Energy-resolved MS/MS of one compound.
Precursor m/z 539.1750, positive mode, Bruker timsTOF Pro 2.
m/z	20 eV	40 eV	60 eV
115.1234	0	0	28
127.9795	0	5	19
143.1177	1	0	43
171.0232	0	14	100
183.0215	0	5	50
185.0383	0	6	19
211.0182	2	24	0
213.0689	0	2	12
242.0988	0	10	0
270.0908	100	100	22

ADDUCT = [2M+H]+
FRAGMENTS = 270.0908 C11H16N3O3S+, 213.0689 C9H13N2O2S+, 183.0215 C7H7N2O2S+, 143.1177 C7H15N2O+, 127.9795 C4H2NO2S+, 115.1234 C6H15N2+
FORMULA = C11H15N3O3S
SMILES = CC(C)N1CCN(C(=O)c2csc(=O)[nH]2)CC1=O
